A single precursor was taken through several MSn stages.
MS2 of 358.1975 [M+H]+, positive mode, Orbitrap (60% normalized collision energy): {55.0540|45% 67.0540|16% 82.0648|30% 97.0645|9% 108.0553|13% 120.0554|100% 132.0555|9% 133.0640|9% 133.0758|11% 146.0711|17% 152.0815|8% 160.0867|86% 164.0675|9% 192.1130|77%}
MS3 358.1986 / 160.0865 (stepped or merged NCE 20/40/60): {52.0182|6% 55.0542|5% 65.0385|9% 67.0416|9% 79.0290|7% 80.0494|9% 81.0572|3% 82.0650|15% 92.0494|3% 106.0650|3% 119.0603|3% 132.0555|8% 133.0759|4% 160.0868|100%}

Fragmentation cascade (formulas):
C17H24N7O2+, minus C8H14N4O2 gives C9H10N3+
Formula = C17H23N7O2
Smiles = n1nc(C(=O)NCC2CC(OC)CN2c2ccncn2)cn1CC1CC1
